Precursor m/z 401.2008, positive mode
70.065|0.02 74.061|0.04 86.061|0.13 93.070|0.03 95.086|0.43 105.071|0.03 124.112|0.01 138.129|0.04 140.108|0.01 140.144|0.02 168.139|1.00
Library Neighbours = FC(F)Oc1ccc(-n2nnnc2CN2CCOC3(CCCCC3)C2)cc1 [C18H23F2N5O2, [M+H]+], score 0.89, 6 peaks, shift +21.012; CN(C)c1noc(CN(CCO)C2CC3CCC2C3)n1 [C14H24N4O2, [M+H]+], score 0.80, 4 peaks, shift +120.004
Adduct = [M+H]+
Neutral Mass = 400.1933
Formula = C21H28N4O2S
Smiles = Cc1ccc(CNC(=O)c2nnc(CN3CCOC4(CCCCC4)C3)s2)cc1
Instrument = Bruker timsTOF Pro 2
Collision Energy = 60 eV
Ccs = 211.0
